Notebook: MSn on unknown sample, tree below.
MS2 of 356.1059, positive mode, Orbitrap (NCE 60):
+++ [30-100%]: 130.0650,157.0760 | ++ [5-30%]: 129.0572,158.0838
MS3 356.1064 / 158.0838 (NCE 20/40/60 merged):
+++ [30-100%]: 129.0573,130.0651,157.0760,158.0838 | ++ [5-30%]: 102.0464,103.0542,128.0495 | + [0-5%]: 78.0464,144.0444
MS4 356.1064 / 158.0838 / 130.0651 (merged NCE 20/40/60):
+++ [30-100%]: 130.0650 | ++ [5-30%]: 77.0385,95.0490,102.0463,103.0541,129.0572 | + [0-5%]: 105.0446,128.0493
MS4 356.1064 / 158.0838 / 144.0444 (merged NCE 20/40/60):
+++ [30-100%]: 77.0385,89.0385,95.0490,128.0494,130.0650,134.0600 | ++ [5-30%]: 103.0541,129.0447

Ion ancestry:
C18H18N3O3S+, minus C8H8NO3S gives C10H10N2+, minus CH2N gives C9H8N+
Precursor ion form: [M+H]+. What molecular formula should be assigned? C18H17N3O3S. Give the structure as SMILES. CNC(=O)c1ccc(S(=O)(=O)N(C)c2cccc3cccnc23)cc1.
